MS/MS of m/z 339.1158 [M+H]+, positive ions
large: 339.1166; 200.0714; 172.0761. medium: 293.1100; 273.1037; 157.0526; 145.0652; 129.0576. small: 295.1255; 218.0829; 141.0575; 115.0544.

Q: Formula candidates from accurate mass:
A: C16H16F2N2O4 (+2.1 ppm), C24H15FO (-6.4 ppm), C16H17ClF2N4 (-7.3 ppm), C22H14N2O2 (+8.9 ppm); 82 CHNOPSFCl formulas within 10 ppm
Q: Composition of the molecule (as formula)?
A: C16H16F2N2O4
Q: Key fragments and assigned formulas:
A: 293.1100 C15H15F2N2O2+; 273.1037 C15H14FN2O2+; 172.0761 C11H10NO+; 157.0526 C10H7NO+; 129.0576 C9H7N+
Q: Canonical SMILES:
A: COc1ccc2cc(C(=O)NC(CC(F)F)C(=O)O)c(C)nc2c1
Q: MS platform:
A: Bruker timsTOF Pro 2
Q: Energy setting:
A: 20/40/60 eV combined
Q: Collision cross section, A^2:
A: 178.3
